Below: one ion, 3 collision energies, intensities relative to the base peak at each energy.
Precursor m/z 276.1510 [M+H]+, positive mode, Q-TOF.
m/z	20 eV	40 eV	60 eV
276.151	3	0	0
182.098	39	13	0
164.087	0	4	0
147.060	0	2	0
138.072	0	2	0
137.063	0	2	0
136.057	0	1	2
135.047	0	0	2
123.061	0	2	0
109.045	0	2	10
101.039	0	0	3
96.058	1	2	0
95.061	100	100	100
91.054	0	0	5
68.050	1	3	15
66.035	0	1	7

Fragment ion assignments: 182.098 C10H13FNO+; 109.045 C7H6F+; 95.061 C5H7N2+; 68.050 C4H6N+
Formula: C15H18FN3O
Annotated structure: Cc1n[nH]cc1CN1CCOC(c2cccc(F)c2)C1
